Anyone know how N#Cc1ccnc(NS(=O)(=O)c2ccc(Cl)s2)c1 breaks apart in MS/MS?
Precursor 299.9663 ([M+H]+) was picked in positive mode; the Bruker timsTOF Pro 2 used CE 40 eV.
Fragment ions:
S, over 30%: [72.9840 92.0370 104.9562 116.9563 118.0402 119.0476 132.9511 180.9183 199.0199]
M, 5 to 30%: [91.0291 117.9639 156.0558 182.0013 190.0178 233.9894]
CCS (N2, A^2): 164.9
